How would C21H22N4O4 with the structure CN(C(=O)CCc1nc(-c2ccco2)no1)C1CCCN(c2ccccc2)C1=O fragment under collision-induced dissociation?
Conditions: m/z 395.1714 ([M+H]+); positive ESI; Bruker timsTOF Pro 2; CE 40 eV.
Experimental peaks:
Mass	82.0287	84.0810	107.0602	120.0448	121.0417	135.0556	146.0968	163.0507	187.1230	205.1345	241.1337
RA	15	33	6	33	13	15	100	29	10	26	5
ion	C4H4NO+	C5H10N+	C6H7N2+	C7H6NO+	C6H5N2O+	C7H7N2O+	C10H12N+	C8H7N2O2+	C12H15N2+	C12H17N2O+	C15H17N2O+
CCS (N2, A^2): 185.3
